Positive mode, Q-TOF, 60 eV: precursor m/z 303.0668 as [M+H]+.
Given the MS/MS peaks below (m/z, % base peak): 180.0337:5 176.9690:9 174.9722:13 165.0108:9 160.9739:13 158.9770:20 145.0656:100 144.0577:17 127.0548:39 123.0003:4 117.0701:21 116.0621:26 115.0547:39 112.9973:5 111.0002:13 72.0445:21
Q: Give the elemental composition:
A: C13H16Cl2N2O2
Q: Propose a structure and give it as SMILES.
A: c12c(ccc(Cl)c1Cl)C(NC(=O)N(C)C)CCCO2
